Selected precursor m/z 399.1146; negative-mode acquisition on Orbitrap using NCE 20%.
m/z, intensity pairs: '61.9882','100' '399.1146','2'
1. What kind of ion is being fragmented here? [M-H]-
2. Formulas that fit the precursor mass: C18H31Cl2FS2 (-2.4 ppm), C26H21ClO2 (-2.8 ppm), C19H20N4O4S (+3.4 ppm); 87 CHNOPSFCl formulas within 5 ppm
3. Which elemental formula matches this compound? C19H20N4O4S
